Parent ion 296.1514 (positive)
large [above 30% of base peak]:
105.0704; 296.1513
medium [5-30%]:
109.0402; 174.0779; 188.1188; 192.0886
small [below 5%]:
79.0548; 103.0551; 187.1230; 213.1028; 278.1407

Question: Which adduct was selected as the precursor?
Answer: [M+H]+
Question: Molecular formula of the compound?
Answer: C16H17N5O
Question: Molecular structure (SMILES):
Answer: Cc1cc(C(=O)Nc2ccnn2CCc2ccccc2)[nH]n1
Question: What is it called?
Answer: 3-methyl-N-[1-(2-phenylethyl)-1H-pyrazol-5-yl]-1H-pyrazole-5-carboxamide
Question: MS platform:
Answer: Bruker timsTOF Pro 2
Question: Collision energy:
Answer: 20 eV
Question: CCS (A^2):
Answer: 170.5
